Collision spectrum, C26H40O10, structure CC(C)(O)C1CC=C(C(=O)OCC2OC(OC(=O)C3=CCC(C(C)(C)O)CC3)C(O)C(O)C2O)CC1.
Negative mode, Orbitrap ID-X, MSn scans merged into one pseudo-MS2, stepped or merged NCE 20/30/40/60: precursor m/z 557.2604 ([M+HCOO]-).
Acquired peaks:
idx MZ Relative
1 44.998 200
2 57.034 167
3 59.014 269
4 125.061 293
5 139.076 400
6 167.071 115
7 183.102 999
8 225.112 96
